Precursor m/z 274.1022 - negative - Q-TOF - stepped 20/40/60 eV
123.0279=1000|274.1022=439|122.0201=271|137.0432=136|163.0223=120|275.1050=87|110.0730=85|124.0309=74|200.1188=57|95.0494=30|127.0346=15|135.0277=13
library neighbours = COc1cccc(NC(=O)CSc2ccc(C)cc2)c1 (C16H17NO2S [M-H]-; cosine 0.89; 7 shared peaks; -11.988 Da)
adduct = [M-H]-
candidate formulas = C14H17N3OS (+0.9 ppm), C13H19ClFNO2 (+2.3 ppm), C12H19FNO3P (+3.0 ppm), C11H18FN3O2S (-3.3 ppm), C9H17F4N3S (+5.6 ppm); 25 CHNOPSFCl formulas within 10 ppm
formula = C14H17N3OS
fragments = 163.0223 C9H7OS-; 137.0432 C8H9S-; 123.0279 C7H7S-; 122.0201 C7H6S-; 110.0730 C5H8N3-
smiles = Cc1cc(NC(=O)CSc2ccccc2C)n(C)n1
